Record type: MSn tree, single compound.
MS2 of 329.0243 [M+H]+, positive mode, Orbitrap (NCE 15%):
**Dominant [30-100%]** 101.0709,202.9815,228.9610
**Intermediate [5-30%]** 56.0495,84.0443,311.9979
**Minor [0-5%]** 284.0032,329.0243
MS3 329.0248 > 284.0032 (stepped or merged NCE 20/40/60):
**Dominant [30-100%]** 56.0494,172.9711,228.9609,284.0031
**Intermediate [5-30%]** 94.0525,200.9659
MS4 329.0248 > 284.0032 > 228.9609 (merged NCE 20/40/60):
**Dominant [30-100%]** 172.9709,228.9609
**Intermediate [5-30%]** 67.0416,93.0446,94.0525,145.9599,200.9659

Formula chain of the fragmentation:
C11H14BrN4O3+ -(CH3NO)-> C10H11BrN3O2+ -(C3H5N)-> C7H6BrN2O2+
1. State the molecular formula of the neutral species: C11H13BrN4O3
2. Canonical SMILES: O=C(N)C1(NC(=O)Nc2cc(Br)cn(C)c2=O)CC1
3. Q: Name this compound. 1-{[(5-bromo-1-methyl-2-oxo-1,2-dihydropyridin-3-yl)carbamoyl]amino}cyclopropane-1-carboxamide
